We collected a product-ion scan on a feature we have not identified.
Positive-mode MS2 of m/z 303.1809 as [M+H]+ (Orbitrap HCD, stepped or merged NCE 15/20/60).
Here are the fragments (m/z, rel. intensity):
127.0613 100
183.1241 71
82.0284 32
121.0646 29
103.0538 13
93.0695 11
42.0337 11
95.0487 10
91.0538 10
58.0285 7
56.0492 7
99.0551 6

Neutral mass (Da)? 302.1743
Precursor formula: C16H23N4O2+
Write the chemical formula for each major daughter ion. 183.1241 C8H15N4O+; 127.0613 C4H7N4O+; 121.0646 C8H9O+; 103.0538 C8H7+; 95.0487 C6H7O+; 93.0695 C7H9+; 82.0284 C4H4NO+; 42.0337 C2H4N+
Determine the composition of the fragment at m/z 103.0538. C8H7+
Interpret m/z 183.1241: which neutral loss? C8H8O
Any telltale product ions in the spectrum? 91.0538 = benzyl/tropylium
Formula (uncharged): C16H22N4O2
Equivalents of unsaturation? 8
What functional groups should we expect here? amide; phenol; benzene ring
Proposed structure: CC(c1cccc(O)c1)N(C)C(=O)c1cn(C(C)(C)C)nn1
